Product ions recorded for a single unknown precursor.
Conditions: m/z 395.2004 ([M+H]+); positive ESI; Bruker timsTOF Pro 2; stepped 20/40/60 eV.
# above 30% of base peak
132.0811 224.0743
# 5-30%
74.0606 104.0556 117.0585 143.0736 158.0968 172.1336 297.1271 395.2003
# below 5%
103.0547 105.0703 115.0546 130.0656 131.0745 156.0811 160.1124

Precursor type [M+H]+; M(neutral) = 395.2004 - 1.0073 = 394.1931 Da.
86 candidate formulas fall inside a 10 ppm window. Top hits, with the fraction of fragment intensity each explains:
C20H30N2O4S +1.3 ppm, 94%
C10H28F2N8O4S +2.3 ppm, 61%
C14H31N6O3PS +3.9 ppm, 87%
The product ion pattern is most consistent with C20H30N2O4S (mass error +1.3 ppm, RDBE 7).
Taking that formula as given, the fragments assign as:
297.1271 C14H21N2O3S+, loss of C6H10O
224.0743 C11H14NO2S+, loss of C9H17NO2
172.1336 C9H18NO2+, loss of C11H13NO2S
158.0968 C11H12N+, loss of C9H19NO4S
143.0736 C10H9N+, loss of C10H22NO4S
132.0811 C9H10N+, loss of C11H21NO4S
117.0585 C8H7N+, loss of C12H24NO4S
Portions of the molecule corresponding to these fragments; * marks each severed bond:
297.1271 *OCCC(*)NC(C)c1cccc(N2CCCS2(=O)=O)c1
224.0743 *C(C)c1cccc(N2CCCS2(=O)=O)c1
172.1336 *NC1CCOC2(CCOCC2)C1
117.0585 *NC(C)c1cccc(*)c1
Hit: 2-{3-[1-({1,9-dioxaspiro[5.5]undecan-4-yl}amino)ethyl]phenyl}-1lambda6,2-thiazolidine-1,1-dione, C20H30N2O4S, CC(NC1CCOC2(CCOCC2)C1)c1cccc(N2CCCS2(=O)=O)c1
